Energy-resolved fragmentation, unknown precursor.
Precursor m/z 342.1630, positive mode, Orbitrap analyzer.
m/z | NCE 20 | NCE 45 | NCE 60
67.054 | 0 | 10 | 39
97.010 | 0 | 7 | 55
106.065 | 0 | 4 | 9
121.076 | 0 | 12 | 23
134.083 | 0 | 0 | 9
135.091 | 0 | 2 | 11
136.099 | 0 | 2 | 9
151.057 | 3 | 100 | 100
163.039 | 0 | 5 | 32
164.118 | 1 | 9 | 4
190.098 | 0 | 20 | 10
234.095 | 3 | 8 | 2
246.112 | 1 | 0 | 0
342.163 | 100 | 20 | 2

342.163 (C19H24N3OS+) is most intense at low collision energy but is overtaken by 151.057 (C9H11S+) at high collision energy.
Selected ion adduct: [M+H]+. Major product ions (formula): 190.098 C10H12N3O+, 151.057 C9H11S+, 135.091 C8H11N2+, 121.076 C7H9N2+, 97.010 C5H5S+, 67.054 C5H7+. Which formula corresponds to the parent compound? C19H23N3OS. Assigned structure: O=C(N1CCn2nc3c(c2C1)CCC3)C1(c2cccs2)CCCC1.
